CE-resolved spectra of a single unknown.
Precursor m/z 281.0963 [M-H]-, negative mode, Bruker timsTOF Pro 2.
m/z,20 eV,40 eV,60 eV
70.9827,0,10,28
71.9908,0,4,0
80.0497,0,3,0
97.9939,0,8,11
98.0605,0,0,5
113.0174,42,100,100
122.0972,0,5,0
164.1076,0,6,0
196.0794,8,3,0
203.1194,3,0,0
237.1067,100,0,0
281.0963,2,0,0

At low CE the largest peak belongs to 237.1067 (C12H17N2OS-); by high CE, 113.0174 (C4H5N2S-) is largest.
1. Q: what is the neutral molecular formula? C13H18N2O3S
2. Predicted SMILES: CC1(C)C(C(=O)NCc2nc(C(=O)O)cs2)C1(C)C
